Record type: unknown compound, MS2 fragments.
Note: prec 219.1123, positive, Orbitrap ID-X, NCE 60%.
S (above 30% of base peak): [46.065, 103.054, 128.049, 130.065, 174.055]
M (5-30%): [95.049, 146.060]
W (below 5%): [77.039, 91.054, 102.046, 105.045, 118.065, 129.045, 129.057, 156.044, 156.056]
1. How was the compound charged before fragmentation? [M+H]+
2. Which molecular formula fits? C12H14N2O2
3. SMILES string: CN(C)Cc1c[nH]c2cc(C(=O)O)ccc12
4. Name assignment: 3-[(dimethylamino)methyl]-1H-indole-6-carboxylic acid
